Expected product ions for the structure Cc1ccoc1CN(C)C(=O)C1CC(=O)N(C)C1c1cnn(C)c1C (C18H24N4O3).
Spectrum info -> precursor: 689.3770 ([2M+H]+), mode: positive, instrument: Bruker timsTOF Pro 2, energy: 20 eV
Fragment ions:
95.0499 6
249.1281 8
250.1322 9
345.1927 100
CCS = 270.6
